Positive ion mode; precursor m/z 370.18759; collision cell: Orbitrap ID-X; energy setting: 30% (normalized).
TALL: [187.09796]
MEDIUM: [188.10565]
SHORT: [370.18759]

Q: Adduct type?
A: [M+H]+
Q: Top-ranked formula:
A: C19H23N5O3
Q: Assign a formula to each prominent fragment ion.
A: 188.10565 C10H12N4+; 187.09796 C10H11N4+
Q: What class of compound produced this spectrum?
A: Organoheterocyclic compounds > Diazanaphthalenes > Benzodiazines
Q: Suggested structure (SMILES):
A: COc1cc(NCc2ccc3nc(N)nc(N)c3c2C)cc(OC)c1OC
Q: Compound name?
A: trimetrexate
